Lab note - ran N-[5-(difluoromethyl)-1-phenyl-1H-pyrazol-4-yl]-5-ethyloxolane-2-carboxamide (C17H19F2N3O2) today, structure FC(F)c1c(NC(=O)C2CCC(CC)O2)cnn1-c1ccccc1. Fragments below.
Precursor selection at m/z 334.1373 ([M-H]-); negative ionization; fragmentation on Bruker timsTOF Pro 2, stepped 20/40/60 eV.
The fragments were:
**S > 30 %** 334.137 [C17H18F2N3O2-]
**M 5–30 %** 141.046 [C9H5N2-] 210.067 [C12H8N3O-] 238.061 [C13H8N3O2-] 294.125 [C17H16N3O2-]
**W ≤ 5 %** 136.076 215.050 223.075 225.054 237.089 265.086 [C15H11N3O2-] 266.092 [C15H12N3O2-] 266.131 267.114 [C16H15N2O2-]
Collision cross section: 181.1
